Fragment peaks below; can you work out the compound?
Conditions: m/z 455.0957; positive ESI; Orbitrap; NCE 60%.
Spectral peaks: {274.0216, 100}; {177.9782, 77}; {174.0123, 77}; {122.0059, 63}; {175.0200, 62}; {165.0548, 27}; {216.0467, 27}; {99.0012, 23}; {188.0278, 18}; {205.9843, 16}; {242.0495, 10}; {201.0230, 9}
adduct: [M+H]+
neutral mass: 454.0882
precursor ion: C20H19N6O3S2+
formula: C20H18N6O3S2
groups: amide; methoxy; aniline nitrogen; benzene ring
smiles: COc1cccc(OC)c1C(=O)NC(=S)Nc1cccc(-c2nn3c(C)nnc3s2)c1
name: 2,6-dimethoxy-N-{[3-(3-methyl[1,2,4]triazolo[3,4-b][1,3,4]thiadiazol-6-yl)phenyl]carbamothioyl}benzamide
